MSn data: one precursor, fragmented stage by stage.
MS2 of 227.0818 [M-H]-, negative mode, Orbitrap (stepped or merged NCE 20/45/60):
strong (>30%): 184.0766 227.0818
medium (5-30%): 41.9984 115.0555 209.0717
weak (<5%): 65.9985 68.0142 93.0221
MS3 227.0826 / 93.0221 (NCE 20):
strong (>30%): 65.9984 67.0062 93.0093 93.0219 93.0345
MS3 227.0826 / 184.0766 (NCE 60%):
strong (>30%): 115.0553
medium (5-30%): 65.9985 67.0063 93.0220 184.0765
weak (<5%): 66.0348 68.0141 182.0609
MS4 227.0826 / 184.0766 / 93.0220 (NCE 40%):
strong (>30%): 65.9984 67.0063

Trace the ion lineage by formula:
C13H11N2O2-, minus C8H8NO gives C5H3NO-
C13H11N2O2-, minus CHNO gives C12H10NO-, minus C7H7 gives C5H3NO-
Candidate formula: C13H12N2O2. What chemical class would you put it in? Organoheterocyclic compounds > Pyridines and derivatives > Pyridinecarboxylic acids and derivatives. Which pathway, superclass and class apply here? Alkaloids / Nicotinic acid alkaloids. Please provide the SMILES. NC(=O)c1c[nH]c(Cc2ccccc2)cc1=O. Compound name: Aspernigrin A.
